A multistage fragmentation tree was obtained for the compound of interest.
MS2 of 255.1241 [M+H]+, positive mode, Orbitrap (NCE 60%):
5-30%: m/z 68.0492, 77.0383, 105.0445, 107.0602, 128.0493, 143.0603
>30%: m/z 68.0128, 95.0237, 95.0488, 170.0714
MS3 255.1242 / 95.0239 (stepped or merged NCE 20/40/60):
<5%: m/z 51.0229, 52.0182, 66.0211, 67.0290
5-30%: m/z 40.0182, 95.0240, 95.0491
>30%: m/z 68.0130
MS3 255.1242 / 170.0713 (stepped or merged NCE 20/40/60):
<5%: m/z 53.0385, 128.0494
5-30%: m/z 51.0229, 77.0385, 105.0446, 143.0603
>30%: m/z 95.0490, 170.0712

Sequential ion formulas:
C14H15N4O+, minus C4H7NO gives C10H8N3+
Question: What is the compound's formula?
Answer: C14H14N4O
Question: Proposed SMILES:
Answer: Nc1nc(C2CC2)ncc1C(=O)Nc1ccccc1
